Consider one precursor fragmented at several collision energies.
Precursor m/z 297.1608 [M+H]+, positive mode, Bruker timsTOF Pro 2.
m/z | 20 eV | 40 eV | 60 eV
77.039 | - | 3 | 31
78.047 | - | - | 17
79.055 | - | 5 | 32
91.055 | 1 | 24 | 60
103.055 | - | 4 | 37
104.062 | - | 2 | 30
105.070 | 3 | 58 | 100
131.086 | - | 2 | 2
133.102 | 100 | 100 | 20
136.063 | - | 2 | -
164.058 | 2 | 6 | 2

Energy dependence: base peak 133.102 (C10H13+) at low CE -> 105.070 (C8H9+) at high CE.
{"formula": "C18H20N2O2", "smiles": "CCCc1cccc(CNc2ccc3c(c2)OCC(=O)N3)c1"}
